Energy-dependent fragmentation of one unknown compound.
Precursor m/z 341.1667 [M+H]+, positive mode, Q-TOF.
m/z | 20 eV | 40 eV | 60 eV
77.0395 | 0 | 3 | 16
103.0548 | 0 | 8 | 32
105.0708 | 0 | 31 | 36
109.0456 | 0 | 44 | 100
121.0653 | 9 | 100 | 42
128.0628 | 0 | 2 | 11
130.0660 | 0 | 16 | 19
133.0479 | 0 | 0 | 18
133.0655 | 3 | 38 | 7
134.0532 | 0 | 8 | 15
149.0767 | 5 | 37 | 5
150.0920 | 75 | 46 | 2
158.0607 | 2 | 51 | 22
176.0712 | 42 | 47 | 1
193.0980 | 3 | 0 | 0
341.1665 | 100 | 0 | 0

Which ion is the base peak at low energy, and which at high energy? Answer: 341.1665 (C20H22FN2O2+) and 109.0456 (C7H6F+), respectively.
Q: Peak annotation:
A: 176.0712 C10H10NO2+, 149.0767 C10H10F+, 134.0532 C9H7F+, 121.0653 C8H9O+, 109.0456 C7H6F+
Q: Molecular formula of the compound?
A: C20H21FN2O2
Q: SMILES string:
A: O=C(NC1CC(c2cccc(F)c2)C1)N1CCc2ccc(O)cc2C1
